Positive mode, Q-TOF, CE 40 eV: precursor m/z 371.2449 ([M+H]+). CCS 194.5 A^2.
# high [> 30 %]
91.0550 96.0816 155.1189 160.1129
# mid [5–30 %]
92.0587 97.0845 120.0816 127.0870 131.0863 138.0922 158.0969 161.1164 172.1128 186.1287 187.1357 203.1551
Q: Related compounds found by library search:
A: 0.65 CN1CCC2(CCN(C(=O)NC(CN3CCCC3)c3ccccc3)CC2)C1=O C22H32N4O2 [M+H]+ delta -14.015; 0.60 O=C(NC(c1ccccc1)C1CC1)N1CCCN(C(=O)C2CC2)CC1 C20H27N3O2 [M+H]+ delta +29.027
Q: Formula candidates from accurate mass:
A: C13H32ClFN8O (+1.2 ppm), C21H30N4O2 (+2.0 ppm), C15H32F2N4O4 (-4.2 ppm), C16H28F2N8 (-7.8 ppm), C14H35N4O5P (+8.4 ppm); 36 CHNOPSFCl formulas within 10 ppm
Q: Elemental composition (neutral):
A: C21H30N4O2
Q: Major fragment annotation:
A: 160.1129 C11H14N+, 155.1189 C8H15N2O+, 120.0816 C8H10N+, 96.0816 C6H10N+, 91.0550 C7H7+
Q: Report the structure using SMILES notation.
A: O=C(COc1c(C)nn(C)c1C)NC(C)C1CCN(Cc2ccccc2)C1
